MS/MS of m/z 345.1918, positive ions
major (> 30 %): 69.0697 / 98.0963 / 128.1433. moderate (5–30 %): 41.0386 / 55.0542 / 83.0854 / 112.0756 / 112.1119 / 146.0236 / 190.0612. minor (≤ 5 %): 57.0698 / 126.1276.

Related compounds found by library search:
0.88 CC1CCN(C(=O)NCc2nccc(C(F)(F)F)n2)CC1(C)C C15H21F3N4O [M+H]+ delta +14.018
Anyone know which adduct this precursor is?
[M+H]+
Monoisotopic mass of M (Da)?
344.1848
Elemental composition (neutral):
C18H24N4O3
Exercise: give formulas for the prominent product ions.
128.1433 C8H18N+, 112.1119 C7H14N+, 98.0963 C6H12N+, 69.0697 C5H9+, 55.0542 C4H7+
Precursor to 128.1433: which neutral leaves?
C10H7N3O3
SMILES:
CC1CCN(C(=O)Nc2ccc(C3=NNC(=O)CO3)cc2)CC1(C)C
Instrument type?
Orbitrap ID-X
Which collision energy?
NCE 60%
